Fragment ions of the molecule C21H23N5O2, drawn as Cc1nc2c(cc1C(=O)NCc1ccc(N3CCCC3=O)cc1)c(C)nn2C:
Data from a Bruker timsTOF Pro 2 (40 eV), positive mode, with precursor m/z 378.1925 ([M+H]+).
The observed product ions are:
S (above 30% of base peak) at m/z 174.092.
M (5-30%) at m/z 106.065 188.082.
W (below 5%) at m/z 131.086 162.092.
